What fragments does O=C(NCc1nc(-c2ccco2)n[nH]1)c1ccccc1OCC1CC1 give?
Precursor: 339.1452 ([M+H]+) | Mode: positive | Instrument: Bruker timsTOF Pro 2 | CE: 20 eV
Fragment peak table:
MZ=121.0289 RelativeIntensity=27 ion=C7H5O2+
MZ=133.0291 RelativeIntensity=6 ion=C8H5O2+
MZ=147.0812 RelativeIntensity=24 ion=C10H11O+
MZ=148.0512 RelativeIntensity=36 ion=C7H6N3O+
MZ=165.0779 RelativeIntensity=100 ion=C7H9N4O+
MZ=175.0760 RelativeIntensity=65 ion=C11H11O2+
MZ=191.0573 RelativeIntensity=7 ion=C8H7N4O2+
MZ=202.0984 RelativeIntensity=13
MZ=219.1247 RelativeIntensity=87
MZ=267.0884 RelativeIntensity=16 ion=C14H11N4O2+
MZ=285.0989 RelativeIntensity=73 ion=C14H13N4O3+
MZ=339.1457 RelativeIntensity=78 ion=C18H19N4O3+
